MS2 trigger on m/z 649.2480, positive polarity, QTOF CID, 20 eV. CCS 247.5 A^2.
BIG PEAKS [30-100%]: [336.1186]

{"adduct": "[2M+Na]+", "neutral_mass": "313.1290", "formula": "C16H18F3NO2"}
